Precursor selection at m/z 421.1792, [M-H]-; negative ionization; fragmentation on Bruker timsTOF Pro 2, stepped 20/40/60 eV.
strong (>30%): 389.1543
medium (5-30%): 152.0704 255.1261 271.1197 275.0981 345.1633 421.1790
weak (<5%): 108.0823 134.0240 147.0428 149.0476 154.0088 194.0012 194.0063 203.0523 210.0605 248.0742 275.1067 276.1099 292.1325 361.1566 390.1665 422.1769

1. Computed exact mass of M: 422.1875
2. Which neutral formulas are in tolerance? C21H30N2O5S (-2.5 ppm), C20H22F4N6 (+5.4 ppm), C18H29ClF2N4O3 (-7.5 ppm), C11H29ClF2N10OS (-9.1 ppm), C20H31N4O2PS (-9.6 ppm); 152 CHNOPSFCl formulas within 10 ppm
3. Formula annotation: C21H30N2O5S
4. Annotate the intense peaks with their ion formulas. 389.1543 C20H25N2O4S-; 345.1633 C19H25N2O2S-; 152.0704 C8H10NO2-
5. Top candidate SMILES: COC(=O)C1(NC(=O)CCc2ccc(S(=O)(=O)N3CCCC3)cc2)CCCCC1
